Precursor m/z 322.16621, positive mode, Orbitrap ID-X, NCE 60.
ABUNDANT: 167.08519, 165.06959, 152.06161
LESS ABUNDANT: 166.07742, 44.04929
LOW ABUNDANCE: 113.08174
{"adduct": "[M+H]+", "neutral_mass": "321.1590", "formula": "C18H19N5O", "smiles": "C(CNC(=O)NC(c1ccccc1)c1ccccc1)n1nccn1"}
